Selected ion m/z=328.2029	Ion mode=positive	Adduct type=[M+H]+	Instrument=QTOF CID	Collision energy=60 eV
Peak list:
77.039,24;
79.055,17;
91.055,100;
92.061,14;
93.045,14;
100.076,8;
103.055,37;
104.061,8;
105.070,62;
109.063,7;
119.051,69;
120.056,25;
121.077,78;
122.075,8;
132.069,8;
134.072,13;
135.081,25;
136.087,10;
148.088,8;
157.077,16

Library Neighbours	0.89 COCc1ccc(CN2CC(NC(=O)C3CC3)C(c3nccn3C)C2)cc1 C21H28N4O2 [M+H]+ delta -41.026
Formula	C19H25N3O2
Fragments	135.081 C9H11O+, 121.077 C7H9N2+, 119.051 C8H7O+, 105.070 C8H9+, 103.055 C8H7+, 91.055 C7H7+, 79.055 C6H7+, 77.039 C6H5+
Diagnostic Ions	91.055 = benzyl/tropylium, 77.039 = phenyl
Groups	alcohol, methoxy, benzene ring, pyridine, piperidine
Smiles	COCc1ccc(CNc2cccnc2N2CCC(O)CC2)cc1
